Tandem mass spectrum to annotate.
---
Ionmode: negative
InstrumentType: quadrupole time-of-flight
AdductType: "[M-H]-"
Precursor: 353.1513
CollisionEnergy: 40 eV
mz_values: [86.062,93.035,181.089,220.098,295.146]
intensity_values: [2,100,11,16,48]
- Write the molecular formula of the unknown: C20H22N2O4
- Canonical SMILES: O=C(COc1ccccc1)Nc1ccc(CC(=O)N2CCOCC2)cc1
